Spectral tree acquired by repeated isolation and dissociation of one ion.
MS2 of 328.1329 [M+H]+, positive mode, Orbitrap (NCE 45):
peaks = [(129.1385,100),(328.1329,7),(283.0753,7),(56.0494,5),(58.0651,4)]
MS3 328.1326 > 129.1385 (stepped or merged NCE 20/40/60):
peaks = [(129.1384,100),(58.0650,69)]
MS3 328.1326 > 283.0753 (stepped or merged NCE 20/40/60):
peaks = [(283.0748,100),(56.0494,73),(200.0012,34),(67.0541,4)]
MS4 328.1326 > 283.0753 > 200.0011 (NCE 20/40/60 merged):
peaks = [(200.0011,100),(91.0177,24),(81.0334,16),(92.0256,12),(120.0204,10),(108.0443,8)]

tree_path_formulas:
C14H22N3O4S+ -(C2H7N)-> C12H15N2O4S+ -(C5H9N)-> C7H6NO4S+
formula: C14H21N3O4S
smiles: COc1ccc(S(N)(=O)=O)cc1C(=O)NC1CCN(C)CC1
